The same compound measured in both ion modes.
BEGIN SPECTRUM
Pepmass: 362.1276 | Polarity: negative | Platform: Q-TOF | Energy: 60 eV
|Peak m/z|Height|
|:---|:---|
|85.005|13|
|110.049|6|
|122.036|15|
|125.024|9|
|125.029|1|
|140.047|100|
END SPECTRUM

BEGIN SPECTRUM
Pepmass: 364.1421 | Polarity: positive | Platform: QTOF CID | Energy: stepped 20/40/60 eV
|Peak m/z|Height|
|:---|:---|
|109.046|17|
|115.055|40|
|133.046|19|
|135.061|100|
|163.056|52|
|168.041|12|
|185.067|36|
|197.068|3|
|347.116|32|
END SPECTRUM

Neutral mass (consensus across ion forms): 363.1349 from 362.1276 as [M-H]-; 363.1348 from 364.1421 as [M+H]+
{"formula": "C16H18FN5O4", "fragments": "from the [M-H]- precursor, 140.047 C5H6N3O2-, 122.036 C5H4N3O-", "smiles": "CCc1[nH]nc(C(=O)NCC(Cc2ccc(F)cc2)C(N)=O)c1[N+](=O)[O-]"}
